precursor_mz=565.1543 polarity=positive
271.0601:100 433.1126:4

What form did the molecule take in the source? [M+H]+
What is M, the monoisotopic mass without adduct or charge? 564.1479
What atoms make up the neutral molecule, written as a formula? C26H28O14
Assigned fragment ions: 433.1126 C21H21O10+, 271.0601 C15H11O5+
Compound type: Flavonoids / Flavonoid glycosides
Identify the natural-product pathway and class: Shikimates and Phenylpropanoids; Flavonoids
Canonical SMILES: O=c1cc(-c2ccc(O)cc2)oc2cc(OC3OC(CO)C(O)C(O)C3OC3OCC(O)(CO)C3O)cc(O)c12
Assigned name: apiin
Reported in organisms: Petroselinum crispum, Linum salsoloides and others
Which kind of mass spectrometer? Orbitrap ID-X
CE: merged NCE 15/20/30/60
